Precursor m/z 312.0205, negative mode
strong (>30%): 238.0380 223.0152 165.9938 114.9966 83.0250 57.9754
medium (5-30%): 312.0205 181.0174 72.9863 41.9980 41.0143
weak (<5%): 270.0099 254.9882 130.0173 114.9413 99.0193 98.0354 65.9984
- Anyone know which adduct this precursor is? [M-H]-
- Predicted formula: C12H12ClN3O3S
- Interpreted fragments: 270.0099 C10H9ClN3O2S-; 114.9966 C3H3N2OS-; 83.0250 C3H3N2O-; 72.9863 CHN2S-; 57.9754 CNS-; 41.9980 CNO-; 41.0143 CHN2-
- Which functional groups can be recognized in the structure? amide; methoxy; thioether; benzene ring; aryl chloride
- Annotation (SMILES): COc1ccc(NC(=O)CSc2nnc(C)o2)cc1Cl
- Annotated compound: N-(3-chloro-4-methoxyphenyl)-2-[(5-methyl-1,3,4-oxadiazol-2-yl)sulfanyl]acetamide
- Which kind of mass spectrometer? Orbitrap ID-X, MSn scans merged into one pseudo-MS2
- Collision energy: NCE 20/30/40/60 merged
